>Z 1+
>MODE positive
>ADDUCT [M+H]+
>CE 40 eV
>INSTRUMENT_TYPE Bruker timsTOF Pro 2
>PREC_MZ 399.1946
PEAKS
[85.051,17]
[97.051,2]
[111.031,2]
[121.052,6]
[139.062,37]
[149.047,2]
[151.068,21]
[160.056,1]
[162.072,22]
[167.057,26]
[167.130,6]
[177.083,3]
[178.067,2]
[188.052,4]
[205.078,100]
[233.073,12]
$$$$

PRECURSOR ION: C20H24FN6O2+
FORMULA: C20H23FN6O2
SMILES: Cc1ccc(-c2noc(CCC(=O)Nc3ncn(C4CCCCC4)n3)n2)cc1F
